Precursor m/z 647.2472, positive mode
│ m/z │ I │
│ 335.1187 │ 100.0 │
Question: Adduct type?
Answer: [2M+Na]+
Question: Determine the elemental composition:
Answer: C15H18F2N2O3
Question: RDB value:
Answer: 7
Question: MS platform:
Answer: Bruker timsTOF Pro 2
Question: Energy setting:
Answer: 20/40/60 eV combined
Question: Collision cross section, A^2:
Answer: 229.9
